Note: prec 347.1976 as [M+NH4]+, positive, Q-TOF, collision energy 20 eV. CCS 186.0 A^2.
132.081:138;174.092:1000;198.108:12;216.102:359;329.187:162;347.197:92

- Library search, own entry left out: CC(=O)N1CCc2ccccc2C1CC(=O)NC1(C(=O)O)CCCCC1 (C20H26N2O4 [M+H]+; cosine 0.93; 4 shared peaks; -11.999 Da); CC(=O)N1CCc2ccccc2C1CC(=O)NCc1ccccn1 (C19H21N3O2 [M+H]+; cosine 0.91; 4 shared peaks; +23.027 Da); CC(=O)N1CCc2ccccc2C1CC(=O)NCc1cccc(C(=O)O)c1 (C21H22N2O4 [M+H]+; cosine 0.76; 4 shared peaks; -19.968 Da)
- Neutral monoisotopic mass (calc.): 329.1652
- What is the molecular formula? C17H20FN5O
- Give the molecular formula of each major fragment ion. 216.102 C11H12N4O+, 174.092 C11H12NO+
- Unsaturation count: 10
- Write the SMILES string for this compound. c1cncnc1N1CC(F)CC1CN(C)C(=O)Cc1cccnc1
